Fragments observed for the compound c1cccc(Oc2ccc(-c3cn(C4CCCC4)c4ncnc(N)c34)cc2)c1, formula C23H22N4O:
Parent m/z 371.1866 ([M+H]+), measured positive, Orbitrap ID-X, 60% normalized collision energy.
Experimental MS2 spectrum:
|| Peak || mz || I(rel) ||
|| 1 || 168.0688 || 29 ||
|| 2 || 183.0797 || 235 ||
|| 3 || 193.0641 || 198 ||
|| 4 || 207.0813 || 35 ||
|| 5 || 209.0829 || 576 ||
|| 6 || 210.0908 || 655 ||
|| 7 || 232.0767 || 43 ||
|| 8 || 259.0875 || 64 ||
|| 9 || 261.1031 || 45 ||
|| 10 || 276.1143 || 27 ||
|| 11 || 286.0987 || 52 ||
|| 12 || 303.1252 || 999 ||
